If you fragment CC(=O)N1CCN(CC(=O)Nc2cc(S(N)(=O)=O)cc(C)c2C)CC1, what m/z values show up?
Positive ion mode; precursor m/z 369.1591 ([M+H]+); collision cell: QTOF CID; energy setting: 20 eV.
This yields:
369.1598: 100
327.1493: 72
141.1029: 52
99.0922: 17
329.1464: 5
Collision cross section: 193.7
